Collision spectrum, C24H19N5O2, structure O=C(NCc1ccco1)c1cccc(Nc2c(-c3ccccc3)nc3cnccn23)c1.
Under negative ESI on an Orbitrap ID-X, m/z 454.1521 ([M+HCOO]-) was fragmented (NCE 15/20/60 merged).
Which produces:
| m/z | rel. int. |
|---|---|
| 41.998 | 5 |
| 208.074 | 11 |
| 209.082 | 17 |
| 284.106 | 4 |
| 285.113 | 10 |
| 310.109 | 5 |
| 328.119 | 6 |
| 408.146 | 100 |
